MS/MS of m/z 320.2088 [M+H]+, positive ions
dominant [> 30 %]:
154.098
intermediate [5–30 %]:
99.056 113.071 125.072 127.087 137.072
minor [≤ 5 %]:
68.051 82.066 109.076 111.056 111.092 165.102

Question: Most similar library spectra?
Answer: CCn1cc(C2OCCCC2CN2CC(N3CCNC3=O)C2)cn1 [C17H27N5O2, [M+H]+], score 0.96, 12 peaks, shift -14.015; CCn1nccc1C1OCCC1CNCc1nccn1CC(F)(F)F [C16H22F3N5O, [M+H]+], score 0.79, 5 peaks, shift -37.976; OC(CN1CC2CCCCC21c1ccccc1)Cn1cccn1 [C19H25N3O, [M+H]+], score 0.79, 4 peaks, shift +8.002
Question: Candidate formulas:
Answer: C13H26FN5O3 (-1.4 ppm), C16H25N5O2 (+2.2 ppm), C16H33NOS2 (+3.7 ppm), C13H26F5N3 (-9.9 ppm); 12 CHNOPSFCl formulas within 10 ppm
Question: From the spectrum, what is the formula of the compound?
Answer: C16H25N5O2
Question: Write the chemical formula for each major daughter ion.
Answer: 154.098 C7H12N3O+, 137.072 C7H9N2O+, 127.087 C6H11N2O+, 125.072 C6H9N2O+, 113.071 C5H9N2O+, 111.092 C6H11N2+, 109.076 C6H9N2+, 99.056 C4H7N2O+
Question: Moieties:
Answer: tertiary amine; urea; pyrazole
Question: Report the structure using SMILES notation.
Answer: CCn1cc(C2OCCC2CN2CC(N3CCNC3=O)C2)cn1
Question: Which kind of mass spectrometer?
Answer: Bruker timsTOF Pro 2
Question: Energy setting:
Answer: 40 eV
Question: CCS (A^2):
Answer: 177.1
